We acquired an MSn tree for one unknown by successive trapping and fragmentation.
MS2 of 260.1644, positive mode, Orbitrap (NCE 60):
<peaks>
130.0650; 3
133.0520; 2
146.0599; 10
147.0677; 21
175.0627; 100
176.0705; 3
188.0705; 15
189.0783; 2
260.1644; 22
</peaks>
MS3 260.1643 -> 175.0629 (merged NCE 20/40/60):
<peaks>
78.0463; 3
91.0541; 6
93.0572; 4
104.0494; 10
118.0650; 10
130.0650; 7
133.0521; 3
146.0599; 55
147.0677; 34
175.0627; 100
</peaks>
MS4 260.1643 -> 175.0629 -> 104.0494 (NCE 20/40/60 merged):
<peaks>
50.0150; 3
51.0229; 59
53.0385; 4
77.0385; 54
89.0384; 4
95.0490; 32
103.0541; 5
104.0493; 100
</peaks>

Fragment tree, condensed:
C16H22NO2+ -(C6H13)-> C10H9NO2+
Which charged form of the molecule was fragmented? [M+H]+
State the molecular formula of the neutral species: C16H21NO2
State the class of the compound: Organoheterocyclic compounds > Quinolines and derivatives
Structural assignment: C(CCCCCC)c1[nH]c2ccccc2c(=O)c1O
Name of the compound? 2-HEPTYL-3-HYDROXY-4-QUINOLONE
Organism(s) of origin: Pseudomonas aeruginosa
